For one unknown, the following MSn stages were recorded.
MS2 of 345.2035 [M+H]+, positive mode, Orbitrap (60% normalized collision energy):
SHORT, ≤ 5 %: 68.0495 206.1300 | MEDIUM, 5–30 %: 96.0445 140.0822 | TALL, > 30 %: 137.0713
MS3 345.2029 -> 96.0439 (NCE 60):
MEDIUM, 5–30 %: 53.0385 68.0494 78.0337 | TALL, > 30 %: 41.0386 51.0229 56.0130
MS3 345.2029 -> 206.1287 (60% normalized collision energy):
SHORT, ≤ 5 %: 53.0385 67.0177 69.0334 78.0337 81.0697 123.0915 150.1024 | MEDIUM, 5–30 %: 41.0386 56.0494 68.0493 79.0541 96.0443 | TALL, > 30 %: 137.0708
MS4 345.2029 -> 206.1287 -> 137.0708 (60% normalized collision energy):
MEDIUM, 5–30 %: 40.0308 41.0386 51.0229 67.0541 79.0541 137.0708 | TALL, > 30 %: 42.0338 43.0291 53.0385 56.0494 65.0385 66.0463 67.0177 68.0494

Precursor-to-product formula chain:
C17H25N6O2+ -(C12H19N5O)-> C5H6NO+
C17H25N6O2+ -(C6H9N3O)-> C11H16N3O+ -(C4H7N)-> C7H9N2O+
Q: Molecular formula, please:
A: C17H24N6O2
Q: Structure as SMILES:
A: Cc1nn(C)c(C)c1C(=O)N1CCC(Oc2ccc(N(C)C)nn2)C1
